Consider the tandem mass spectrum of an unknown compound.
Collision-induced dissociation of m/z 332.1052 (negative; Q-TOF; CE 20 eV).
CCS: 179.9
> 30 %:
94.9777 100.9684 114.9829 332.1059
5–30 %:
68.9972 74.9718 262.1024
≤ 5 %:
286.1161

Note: [M-H]- assumed; M = 332.1052 + 1.0073 = 333.1125 Da.
10 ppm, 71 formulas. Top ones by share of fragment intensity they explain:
C14H18F3N3OS +0.6 ppm, 100%
C11H19F4N3O2S -2.8 ppm, 100%
C12H23F3NO2PS -4.3 ppm, 100%
C13H23ClF3NOS -4.9 ppm, 99%
C7H15F4N9S +5.3 ppm, 100%
Coverage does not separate C14H18F3N3OS from C7H15F4N9S; the formula is C14H18F3N3OS (+0.6 ppm, RDBE 6).
Working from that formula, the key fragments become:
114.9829 C2H2F3S-, loss of C12H15N3O
100.9684 CF3S-, loss of C13H17N3O
94.9777 C2HF2S-, loss of C12H16FN3O
74.9718 C2FS-, loss of C12H17F2N3O
68.9972 CF3-, loss of C13H17N3OS
Pieces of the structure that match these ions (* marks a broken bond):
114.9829 *CSC(F)(F)F
100.9684 *SC(F)(F)F
68.9972 *C(F)(F)F
We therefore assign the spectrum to Cc1cccc(N2CCC(NC(=O)CSC(F)(F)F)CC2)n1, a compound of formula C14H18F3N3OS.
